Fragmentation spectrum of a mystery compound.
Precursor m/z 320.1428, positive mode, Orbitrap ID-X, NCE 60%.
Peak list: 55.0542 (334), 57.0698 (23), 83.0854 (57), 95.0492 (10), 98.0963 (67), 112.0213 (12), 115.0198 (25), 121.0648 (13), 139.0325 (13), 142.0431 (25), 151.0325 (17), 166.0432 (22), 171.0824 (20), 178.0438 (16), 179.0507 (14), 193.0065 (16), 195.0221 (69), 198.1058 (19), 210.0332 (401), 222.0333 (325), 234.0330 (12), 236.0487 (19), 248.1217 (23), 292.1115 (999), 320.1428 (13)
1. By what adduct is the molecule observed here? [M+H]+
2. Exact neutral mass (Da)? 319.1354
3. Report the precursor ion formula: C16H22N3O2S+
4. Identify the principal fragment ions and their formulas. 292.1115 C14H18N3O2S+, 222.0333 C9H8N3O2S+, 55.0542 C4H7+
5. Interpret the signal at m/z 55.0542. C4H7+
6. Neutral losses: C2H4 (ethylene) to 292.1115
7. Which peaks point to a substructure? 57.0698 = butyl cation
8. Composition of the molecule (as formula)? C16H21N3O2S
9. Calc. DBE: 8
10. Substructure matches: ester, aniline nitrogen, piperidine, thiophene, pyrimidine
11. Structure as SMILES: CCOC(=O)c1sc2ncnc(N3CCCC(C)C3)c2c1C
